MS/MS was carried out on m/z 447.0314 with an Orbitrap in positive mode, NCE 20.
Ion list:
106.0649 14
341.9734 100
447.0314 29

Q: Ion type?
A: [M+H]+
Q: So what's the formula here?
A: C18H15IN4O2
Q: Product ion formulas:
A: 341.9734 C11H9IN3O2+; 106.0649 C7H8N+
Q: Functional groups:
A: methoxy, benzene ring, pyridine, imidazole
Q: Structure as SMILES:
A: O(C)c1cc2c(cc1I)ncc1[nH]c(=O)n(C(C)c3ccccn3)c12
